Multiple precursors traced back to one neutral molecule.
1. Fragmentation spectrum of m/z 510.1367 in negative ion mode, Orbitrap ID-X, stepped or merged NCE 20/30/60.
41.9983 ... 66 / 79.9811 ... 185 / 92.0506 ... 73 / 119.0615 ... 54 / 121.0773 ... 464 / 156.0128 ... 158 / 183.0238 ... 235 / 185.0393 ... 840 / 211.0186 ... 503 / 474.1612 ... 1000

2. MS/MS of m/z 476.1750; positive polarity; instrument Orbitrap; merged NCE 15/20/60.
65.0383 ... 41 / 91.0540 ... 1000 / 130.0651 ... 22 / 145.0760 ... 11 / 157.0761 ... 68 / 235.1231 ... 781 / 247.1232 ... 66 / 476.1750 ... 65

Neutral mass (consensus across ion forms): 475.1673 from 510.1367 as [M+Cl]-; 475.1677 from 476.1750 as [M+H]+
{"formula": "C25H25N5O3S", "fragments": "from the [M+Cl]- precursor, 474.1612 C25H24N5O3S-; 211.0186 C8H7N2O3S-; 185.0393 C7H9N2O2S-; 121.0773 C7H9N2-; 79.9811 H2NO2S-", "smiles": "NS(=O)(=O)c1cccc(CNC(=O)NCc2cn(Cc3ccccc3)nc2-c2ccccc2)c1"}
